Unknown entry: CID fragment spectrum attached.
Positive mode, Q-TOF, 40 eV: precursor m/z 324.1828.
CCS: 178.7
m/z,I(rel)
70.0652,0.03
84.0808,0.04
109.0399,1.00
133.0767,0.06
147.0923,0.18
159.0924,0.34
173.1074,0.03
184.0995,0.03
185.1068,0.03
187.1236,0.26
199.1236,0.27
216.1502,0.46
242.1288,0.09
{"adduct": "[M+H]+", "precursor_ion": "C18H22N5O+", "formula": "C18H21N5O", "rdbe": "11", "smiles": "Cc1ccc2[nH]c(C3CCCN(C(=O)c4cn[nH]c4C)C3)nc2c1"}
